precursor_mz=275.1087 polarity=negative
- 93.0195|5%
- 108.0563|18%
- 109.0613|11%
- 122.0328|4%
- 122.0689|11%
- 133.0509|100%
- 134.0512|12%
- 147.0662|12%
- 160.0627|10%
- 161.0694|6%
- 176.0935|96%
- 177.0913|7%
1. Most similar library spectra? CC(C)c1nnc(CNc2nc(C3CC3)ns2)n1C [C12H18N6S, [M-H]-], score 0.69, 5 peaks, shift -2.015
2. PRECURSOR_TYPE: [M-H]-
3. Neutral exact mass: 276.1157
4. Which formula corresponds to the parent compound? C12H16N6S
5. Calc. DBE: 8
6. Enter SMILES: Cn1c(CNc2nc(C3CC3)ns2)nnc1C1CC1
7. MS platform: Bruker timsTOF Pro 2
8. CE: 60 eV
9. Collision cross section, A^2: 170.2
